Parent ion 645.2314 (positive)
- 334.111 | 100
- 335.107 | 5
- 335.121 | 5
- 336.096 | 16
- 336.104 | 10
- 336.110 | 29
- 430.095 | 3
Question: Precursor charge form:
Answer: [2M+Na]+
Question: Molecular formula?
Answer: C15H19ClFN3O
Question: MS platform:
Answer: Bruker timsTOF Pro 2
Question: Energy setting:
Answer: 20 eV
Question: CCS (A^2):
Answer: 234.4
